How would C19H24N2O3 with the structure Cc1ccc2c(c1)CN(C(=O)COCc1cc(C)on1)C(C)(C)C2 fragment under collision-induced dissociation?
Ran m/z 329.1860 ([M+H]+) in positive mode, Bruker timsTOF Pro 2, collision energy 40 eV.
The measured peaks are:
91.055 : 5 (C7H7+); 96.045 : 9 (C5H6NO+); 105.070 : 26 (C8H9+); 115.054 : 3 (C9H7+); 116.062 : 2 (C9H8+); 117.070 : 16 (C9H9+); 119.086 : 9 (C9H11+); 126.055 : 5 (C6H8NO2+); 129.070 : 13 (C10H9+); 130.078 : 8 (C10H10+); 131.086 : 45 (C10H11+); 142.078 : 3 (C11H10+); 143.085 : 3 (C11H11+); 144.094 : 37 (C11H12+); 157.102 : 8 (C12H13+); 159.117 : 100 (C12H15+)
Ion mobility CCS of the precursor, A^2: 181.6
